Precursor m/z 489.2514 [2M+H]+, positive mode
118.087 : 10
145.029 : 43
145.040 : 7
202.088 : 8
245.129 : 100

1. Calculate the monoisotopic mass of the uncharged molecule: 244.1212
2. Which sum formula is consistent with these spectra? C14H16N2O2
3. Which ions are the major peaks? 245.129 C14H17N2O2+; 145.029 C9H5O2+
4. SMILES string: c1oc2ccccc2c1C(=O)N1CCNC(C)C1
5. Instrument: Bruker timsTOF Pro 2
6. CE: 40 eV
7. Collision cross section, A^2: 277.6
